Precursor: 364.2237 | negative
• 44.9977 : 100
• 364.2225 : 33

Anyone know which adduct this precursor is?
[M+HCOO]-
Molecular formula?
C18H29N3O2
Structure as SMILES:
CC(=O)N1CCC(NC(=O)NC23CC4CC(CC(C4)C2)C3)CC1
Instrument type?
Orbitrap ID-X
CE:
15% (normalized)
